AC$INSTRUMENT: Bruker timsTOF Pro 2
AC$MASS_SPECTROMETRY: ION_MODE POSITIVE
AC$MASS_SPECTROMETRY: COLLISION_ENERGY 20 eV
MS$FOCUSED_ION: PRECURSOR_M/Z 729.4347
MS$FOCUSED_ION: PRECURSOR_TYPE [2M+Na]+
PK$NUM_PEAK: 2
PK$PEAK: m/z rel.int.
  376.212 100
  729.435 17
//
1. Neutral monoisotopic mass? 353.2216
2. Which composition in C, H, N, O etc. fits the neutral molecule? C20H27N5O
